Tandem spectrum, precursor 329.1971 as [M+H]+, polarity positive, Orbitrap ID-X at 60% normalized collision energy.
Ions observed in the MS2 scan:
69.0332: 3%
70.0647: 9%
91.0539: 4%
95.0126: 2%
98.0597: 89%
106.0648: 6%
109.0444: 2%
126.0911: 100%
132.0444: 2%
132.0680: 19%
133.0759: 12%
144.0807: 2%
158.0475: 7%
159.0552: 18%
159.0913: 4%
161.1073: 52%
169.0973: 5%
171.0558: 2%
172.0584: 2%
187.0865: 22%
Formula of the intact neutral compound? C18H24N4O2
Substructures: lactam, urea, benzene ring, indole
Structure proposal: C(CCNC(=O)Nc1cn(CC)c2ccccc12)N1CCCC1=O
